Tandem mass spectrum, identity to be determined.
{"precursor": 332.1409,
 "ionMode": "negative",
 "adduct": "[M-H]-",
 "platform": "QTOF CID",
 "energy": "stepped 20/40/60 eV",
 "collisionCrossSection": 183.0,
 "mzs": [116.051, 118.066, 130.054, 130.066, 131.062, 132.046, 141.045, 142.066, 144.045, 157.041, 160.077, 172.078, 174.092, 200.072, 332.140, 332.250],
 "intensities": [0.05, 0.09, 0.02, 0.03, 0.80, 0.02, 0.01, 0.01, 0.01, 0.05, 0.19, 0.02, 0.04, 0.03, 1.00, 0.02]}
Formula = C20H19N3O2
Smiles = Cc1ccc(C#N)cc1NC(=O)CN1C(=O)CCCc2ccccc21
Name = N-(5-cyano-2-methylphenyl)-2-(2-oxo-2,3,4,5-tetrahydro-1H-1-benzazepin-1-yl)acetamide
